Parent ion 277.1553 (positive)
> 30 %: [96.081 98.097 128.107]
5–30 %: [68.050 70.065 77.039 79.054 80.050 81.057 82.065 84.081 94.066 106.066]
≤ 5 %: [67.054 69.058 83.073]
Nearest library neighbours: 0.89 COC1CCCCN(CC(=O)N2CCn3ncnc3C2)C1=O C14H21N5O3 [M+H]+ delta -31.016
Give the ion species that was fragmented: [M+H]+
Formulas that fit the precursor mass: C12H21FN2O4 (-1.9 ppm), C15H20N2O3 (+2.3 ppm), C10H21ClN6O (+5.4 ppm), C12H24N2O3S (-9.9 ppm); 14 CHNOPSFCl formulas within 10 ppm
Which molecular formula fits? C15H20N2O3
Assign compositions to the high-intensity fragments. 128.107 C7H14NO+, 106.066 C7H8N+, 98.097 C6H12N+, 96.081 C6H10N+, 68.050 C4H6N+
Which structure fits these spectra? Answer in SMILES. COC(=O)C1CCCCN1CC(=O)Nc1ccccc1
Instrument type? Bruker timsTOF Pro 2
CE: 60 eV
Collision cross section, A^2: 164.2
